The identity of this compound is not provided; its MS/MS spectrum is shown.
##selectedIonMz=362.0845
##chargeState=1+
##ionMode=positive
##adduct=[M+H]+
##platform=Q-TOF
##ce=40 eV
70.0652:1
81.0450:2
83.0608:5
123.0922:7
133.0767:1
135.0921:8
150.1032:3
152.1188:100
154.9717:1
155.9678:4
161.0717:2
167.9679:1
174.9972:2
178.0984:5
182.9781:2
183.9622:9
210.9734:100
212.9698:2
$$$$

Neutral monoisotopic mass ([M+H]+): 362.0845 - 1.0073 = 361.0772 Da
Taking C16H16ClN5OS from the 114 candidates at 10 ppm (+2.3 ppm error, RDBE 11).
Consistent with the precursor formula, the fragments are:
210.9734 C8H4ClN2OS+, loss of C8H13N3
152.1188 C8H14N3+, loss of C8H3ClN2OS
135.0921 C8H11N2+, loss of C8H6ClN3OS
123.0922 C7H11N2+, loss of C9H6ClN3OS
83.0608 C4H7N2+, loss of C12H10ClN3OS
Fragmentation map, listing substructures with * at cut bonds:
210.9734 *C(=O)c1c[nH]nc1-c1ccc(Cl)s1
152.1188 *N1CCCC(c2ccn[nH]2)C1
135.0921 *CCCC(C*)c1ccn[nH]1
83.0608 *C(*)c1ccn[nH]1
Structure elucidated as O=C(c1c[nH]nc1-c1ccc(Cl)s1)N1CCCC(c2ccn[nH]2)C1; its formula is C16H16ClN5OS.
